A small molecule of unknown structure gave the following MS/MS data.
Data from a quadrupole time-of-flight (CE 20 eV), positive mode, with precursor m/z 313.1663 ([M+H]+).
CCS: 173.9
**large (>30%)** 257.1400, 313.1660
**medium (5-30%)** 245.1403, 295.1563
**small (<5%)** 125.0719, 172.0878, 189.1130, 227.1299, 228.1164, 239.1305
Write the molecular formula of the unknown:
C17H20N4O2
2D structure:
CC1CN(Cc2noc(C3CC3)n2)c2ccccc2N(C)C1=O
